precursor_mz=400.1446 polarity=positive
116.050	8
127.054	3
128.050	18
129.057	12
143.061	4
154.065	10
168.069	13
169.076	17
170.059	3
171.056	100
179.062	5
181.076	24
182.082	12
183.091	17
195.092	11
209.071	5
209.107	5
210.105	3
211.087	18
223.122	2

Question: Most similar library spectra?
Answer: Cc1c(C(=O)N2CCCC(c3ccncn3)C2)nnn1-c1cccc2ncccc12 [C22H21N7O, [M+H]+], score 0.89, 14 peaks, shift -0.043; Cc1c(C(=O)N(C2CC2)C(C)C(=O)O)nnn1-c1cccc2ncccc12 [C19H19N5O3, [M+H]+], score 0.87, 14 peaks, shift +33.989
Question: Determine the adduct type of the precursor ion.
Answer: [M+H]+
Question: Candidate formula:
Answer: C19H21N5O3S
Question: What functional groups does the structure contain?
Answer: amide, sulfone, benzene ring, pyridine
Question: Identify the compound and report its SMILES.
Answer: Cc1c(C(=O)N2CCS(=O)(=O)CC(C)C2)nnn1-c1ccc2ncccc2c1
Question: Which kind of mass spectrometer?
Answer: Bruker timsTOF Pro 2
Question: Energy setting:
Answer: 60 eV
Question: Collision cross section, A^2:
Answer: 204.2
